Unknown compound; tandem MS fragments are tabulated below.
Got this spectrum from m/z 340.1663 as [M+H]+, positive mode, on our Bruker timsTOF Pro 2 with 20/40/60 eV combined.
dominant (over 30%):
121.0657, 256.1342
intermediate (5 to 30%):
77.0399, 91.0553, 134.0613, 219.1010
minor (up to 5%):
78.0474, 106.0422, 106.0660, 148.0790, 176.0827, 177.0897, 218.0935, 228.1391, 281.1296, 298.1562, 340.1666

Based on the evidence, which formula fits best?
C19H21N3O3
SMILES:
COc1cccc(COc2cccc(NCc3noc(C)n3)c2C)c1
